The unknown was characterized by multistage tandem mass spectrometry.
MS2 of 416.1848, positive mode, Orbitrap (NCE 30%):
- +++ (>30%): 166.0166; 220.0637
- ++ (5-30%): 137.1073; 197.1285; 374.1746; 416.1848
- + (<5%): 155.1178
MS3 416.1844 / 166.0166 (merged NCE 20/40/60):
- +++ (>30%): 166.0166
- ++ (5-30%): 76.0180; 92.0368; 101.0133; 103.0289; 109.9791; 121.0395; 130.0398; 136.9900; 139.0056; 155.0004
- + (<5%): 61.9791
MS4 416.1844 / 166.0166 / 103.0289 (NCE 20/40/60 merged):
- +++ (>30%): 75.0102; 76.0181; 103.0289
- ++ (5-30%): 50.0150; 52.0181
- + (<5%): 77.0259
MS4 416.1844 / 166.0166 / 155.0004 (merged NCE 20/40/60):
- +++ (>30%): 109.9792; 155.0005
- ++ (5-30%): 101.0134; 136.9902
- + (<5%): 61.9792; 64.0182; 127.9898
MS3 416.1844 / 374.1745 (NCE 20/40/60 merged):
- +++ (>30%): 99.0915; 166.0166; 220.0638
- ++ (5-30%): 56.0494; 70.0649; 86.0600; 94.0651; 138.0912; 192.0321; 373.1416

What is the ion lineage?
C21H27ClN5O2+, minus C14H22N2O2 gives C7H5ClN3+, minus CH2ClN gives C6H3N2+
C21H27ClN5O2+, minus C2H2O gives C19H25ClN5O+
{"adduct": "[M+H]+", "formula": "C21H26ClN5O2", "name": "6-(4-{[4-(4-acetylpiperazin-1-yl)but-2-yn-1-yl]oxy}piperidin-1-yl)-5-chloropyridine-3-carbonitrile", "smiles": "c1c(C#N)cnc(N2CCC(OCC#CCN3CCN(C(C)=O)CC3)CC2)c1Cl"}
